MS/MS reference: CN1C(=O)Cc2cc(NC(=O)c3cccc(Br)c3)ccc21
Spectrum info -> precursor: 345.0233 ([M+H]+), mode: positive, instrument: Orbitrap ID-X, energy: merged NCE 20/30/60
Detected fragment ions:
strong (>30%): 182.9436 345.0228
medium (5-30%): 161.0711 172.9594
